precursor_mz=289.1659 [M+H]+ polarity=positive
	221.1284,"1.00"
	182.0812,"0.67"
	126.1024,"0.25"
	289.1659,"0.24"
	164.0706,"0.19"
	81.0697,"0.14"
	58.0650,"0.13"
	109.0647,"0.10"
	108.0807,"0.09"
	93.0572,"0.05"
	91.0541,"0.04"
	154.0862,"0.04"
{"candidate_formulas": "C15H20N4O2 (0.0 ppm), C10H21ClN8 (+3.0 ppm), C10H20F4N4O (+4.5 ppm); 10 CHNOPSFCl formulas within 5 ppm", "formula": "C15H20N4O2", "fragments": "221.1284 C12H17N2O2+; 164.0706 C9H10NO2+; 126.1024 C6H12N3+; 108.0807 C7H10N+; 93.0572 C6H7N+; 58.0650 C3H8N+", "smiles": "CCc1[nH]c(=O)c(C(=O)N(C)CCn2cccn2)cc1C", "instrument": "Orbitrap ID-X", "collision_energy": "stepped or merged NCE 20/30/60"}
